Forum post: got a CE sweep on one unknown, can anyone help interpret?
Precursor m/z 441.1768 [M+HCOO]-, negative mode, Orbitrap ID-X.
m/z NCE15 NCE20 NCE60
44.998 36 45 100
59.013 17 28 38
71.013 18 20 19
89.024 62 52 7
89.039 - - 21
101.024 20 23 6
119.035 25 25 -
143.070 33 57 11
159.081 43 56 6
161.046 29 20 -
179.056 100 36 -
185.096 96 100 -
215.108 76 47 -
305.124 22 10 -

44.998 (CHO2-) becomes the base peak at high energy, while 179.056 (C6H11O6-) holds that role at low energy.
Which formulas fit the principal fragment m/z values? 305.124 C13H21O8-; 215.108 C14H15O2-; 185.096 C13H13O-; 179.056 C6H11O6-; 161.046 C6H9O5-; 159.081 C11H11O-; 143.070 C7H11O3-; 119.035 C4H7O4-
Formula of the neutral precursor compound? C20H28O8
Compound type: Lipids and lipid-like molecules > Fatty Acyls
Structure, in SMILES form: CC=CC#CC#CC(O)C(C=CCCCO)OC1OC(CO)C(O)C(O)C1O
Name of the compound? Lobetyolin
